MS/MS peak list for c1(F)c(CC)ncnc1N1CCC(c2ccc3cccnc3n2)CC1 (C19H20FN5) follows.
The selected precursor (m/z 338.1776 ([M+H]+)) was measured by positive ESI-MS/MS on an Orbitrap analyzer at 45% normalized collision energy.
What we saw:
(338.178) 15 = C19H21FN5+
(318.172) 26 = C19H20N5+
(295.136) 2 = C17H16FN4+
(275.130) 3 = C17H15N4+
(207.117) 7
(197.107) 100 = C13H13N2+
(195.092) 3 = C13H11N2+
(187.111) 3 = C11H13N3+
(183.092) 3 = C12H11N2+
(171.092) 30 = C11H11N2+
(169.076) 3 = C11H9N2+
(132.068) 8
(131.060) 4 = C8H7N2+
